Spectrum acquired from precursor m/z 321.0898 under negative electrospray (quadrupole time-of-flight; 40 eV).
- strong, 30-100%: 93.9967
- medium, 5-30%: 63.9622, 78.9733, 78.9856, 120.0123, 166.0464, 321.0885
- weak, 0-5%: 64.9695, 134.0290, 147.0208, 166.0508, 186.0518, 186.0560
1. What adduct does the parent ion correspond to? [M-H]-
2. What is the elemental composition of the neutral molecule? C13H17F3N2O2S
3. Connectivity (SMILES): CS(=O)(=O)NC1CCN(Cc2ccc(C(F)(F)F)cc2)C1
